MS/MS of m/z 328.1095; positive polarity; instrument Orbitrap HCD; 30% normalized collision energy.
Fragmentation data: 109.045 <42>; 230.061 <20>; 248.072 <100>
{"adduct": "[M+H]+", "formula": "C17H14FN3O3", "groups": "amide; benzene ring; pyridine; aryl fluoride", "smiles": "Cc1cc(NC(=O)c2cccn(Cc3ccccc3F)c2=O)no1"}
